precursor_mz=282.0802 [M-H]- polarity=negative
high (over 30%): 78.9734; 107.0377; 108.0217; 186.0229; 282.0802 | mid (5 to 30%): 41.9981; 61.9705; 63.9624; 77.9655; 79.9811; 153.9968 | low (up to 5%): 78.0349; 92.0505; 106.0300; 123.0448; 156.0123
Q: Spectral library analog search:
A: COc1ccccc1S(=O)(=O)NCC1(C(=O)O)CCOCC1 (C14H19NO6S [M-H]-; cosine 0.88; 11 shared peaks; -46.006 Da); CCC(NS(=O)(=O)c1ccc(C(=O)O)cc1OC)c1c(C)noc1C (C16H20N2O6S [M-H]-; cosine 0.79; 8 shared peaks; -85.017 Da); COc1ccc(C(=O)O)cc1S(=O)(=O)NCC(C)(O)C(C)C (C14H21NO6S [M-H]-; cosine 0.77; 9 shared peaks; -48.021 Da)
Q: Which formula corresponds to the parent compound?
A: C13H17NO4S
Q: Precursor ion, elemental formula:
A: C13H16NO4S-
Q: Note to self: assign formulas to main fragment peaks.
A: 186.0229 C7H8NO3S-, 153.9968 C6H4NO2S-, 78.9734 HNO2S-, 77.9655 NO2S-, 41.9981 CNO-
Q: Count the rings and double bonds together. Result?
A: 6
Q: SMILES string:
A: c1cccc(OC)c1S(=O)(=O)NC(=O)C1CC1(C)C
Q: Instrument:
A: Orbitrap ID-X, MSn scans merged into one pseudo-MS2
Q: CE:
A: merged NCE 20/40/45/60
